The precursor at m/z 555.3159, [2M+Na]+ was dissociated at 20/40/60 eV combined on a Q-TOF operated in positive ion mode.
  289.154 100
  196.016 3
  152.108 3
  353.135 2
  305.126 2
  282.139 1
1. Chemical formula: C14H22N2O3
2. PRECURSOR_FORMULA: C28H44N4NaO6+
3. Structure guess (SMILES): CCOC1CC(O)(CNC(=O)c2ccc[nH]2)C1(C)C
